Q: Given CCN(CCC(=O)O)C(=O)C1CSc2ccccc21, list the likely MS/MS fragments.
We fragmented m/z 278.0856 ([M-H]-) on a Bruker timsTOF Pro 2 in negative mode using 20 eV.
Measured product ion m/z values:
116.071 100
135.027 27
206.064 11
278.087 3
Collision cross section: 177.9
